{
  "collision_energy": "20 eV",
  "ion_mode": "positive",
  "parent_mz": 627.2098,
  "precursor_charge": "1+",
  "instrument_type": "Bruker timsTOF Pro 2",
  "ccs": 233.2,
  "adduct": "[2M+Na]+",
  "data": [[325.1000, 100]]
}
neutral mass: 302.1100
formula: C13H19FN2O3S
precursor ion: C26H38F2N4NaO6S2+
